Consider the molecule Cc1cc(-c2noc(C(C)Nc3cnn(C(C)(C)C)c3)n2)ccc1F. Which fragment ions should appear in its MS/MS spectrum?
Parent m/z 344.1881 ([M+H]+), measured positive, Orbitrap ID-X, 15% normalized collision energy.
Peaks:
**abundant (> 30 %)** 288.1262 [C14H15FN5O+], 166.1340 [C9H16N3+]
**less abundant (5–30 %)** 110.0713 [C5H8N3+], 344.1883 [C18H23FN5O+]
**low abundance (≤ 5 %)** 179.0618 [C9H8FN2O+]
